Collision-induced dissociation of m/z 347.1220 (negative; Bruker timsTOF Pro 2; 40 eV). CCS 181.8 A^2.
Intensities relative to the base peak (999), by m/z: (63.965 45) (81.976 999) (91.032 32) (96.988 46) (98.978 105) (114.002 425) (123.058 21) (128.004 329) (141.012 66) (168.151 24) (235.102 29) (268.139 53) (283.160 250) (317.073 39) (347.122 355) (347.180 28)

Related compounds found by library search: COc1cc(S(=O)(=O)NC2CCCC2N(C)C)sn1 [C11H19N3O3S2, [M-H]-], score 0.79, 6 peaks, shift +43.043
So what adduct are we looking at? [M-H]-
Neutral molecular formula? C13H24N4O3S2
Ion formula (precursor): C13H23N4O3S2-
Exercise: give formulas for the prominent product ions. 317.073 C11H17N4O3S2-, 128.004 C4H4N2OS-, 114.002 C4H4NOS-, 98.978 C3HNOS-, 81.976 C3NS-
Write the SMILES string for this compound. COc1cc(S(=O)(=O)NC(C)CCN2CCN(C)CC2)sn1
Common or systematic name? 3-methoxy-N-[4-(4-methylpiperazin-1-yl)butan-2-yl]-1,2-thiazole-5-sulfonamide
